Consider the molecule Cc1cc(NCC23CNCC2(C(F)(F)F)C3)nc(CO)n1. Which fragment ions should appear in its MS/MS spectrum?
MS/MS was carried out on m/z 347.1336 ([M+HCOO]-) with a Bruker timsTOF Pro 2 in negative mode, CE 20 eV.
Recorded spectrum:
110.040 (5), 281.121 (4), 301.119 (14), 301.130 (100)
Collision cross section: 188.7
